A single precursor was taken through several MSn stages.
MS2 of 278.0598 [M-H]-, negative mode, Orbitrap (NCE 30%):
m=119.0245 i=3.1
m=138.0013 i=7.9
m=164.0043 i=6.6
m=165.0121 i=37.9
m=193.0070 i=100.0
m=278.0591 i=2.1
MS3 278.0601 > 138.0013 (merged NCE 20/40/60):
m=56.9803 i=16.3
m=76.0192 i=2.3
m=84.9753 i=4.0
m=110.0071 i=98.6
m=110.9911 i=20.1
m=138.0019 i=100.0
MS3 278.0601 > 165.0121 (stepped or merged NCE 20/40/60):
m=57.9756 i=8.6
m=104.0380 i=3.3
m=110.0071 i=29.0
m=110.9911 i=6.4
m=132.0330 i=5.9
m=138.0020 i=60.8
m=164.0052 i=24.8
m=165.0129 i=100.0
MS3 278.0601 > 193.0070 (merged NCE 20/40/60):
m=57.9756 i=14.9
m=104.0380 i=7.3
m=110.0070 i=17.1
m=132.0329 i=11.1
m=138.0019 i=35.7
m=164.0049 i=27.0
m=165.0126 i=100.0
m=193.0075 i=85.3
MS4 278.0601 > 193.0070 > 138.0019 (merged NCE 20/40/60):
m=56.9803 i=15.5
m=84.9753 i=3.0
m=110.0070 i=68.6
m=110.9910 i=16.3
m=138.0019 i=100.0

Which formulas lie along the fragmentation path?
C12H12N3O3S- -(C6H8N2O2)-> C6H4NOS-
C12H12N3O3S- -(C5H7NO2)-> C7H5N2OS-
C12H12N3O3S- -(C4H7NO)-> C8H5N2O2S- -(C2HNO)-> C6H4NOS-
Formula: C12H13N3O3S
Smiles: CC(C)NC(=O)Nc1nc2cc3c(cc2s1)OCO3
